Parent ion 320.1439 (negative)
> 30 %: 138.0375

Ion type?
[M-H]-
Monoisotopic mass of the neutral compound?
321.1511
Possible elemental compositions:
C16H23N3O2S (+0.2 ppm), C16H20F5N (-1.3 ppm), C13H21F2N3O4 (+3.6 ppm), C11H18F3N7O (-4.1 ppm), C14H28NO3PS (-4.9 ppm); 15 CHNOPSFCl formulas within 5 ppm
Proposed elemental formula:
C16H23N3O2S
Give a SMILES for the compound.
Cc1ccc2c(c1)NC(=O)C(CC(=O)NCCCN(C)C)S2
MS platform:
Orbitrap ID-X
Which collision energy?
15% (normalized)
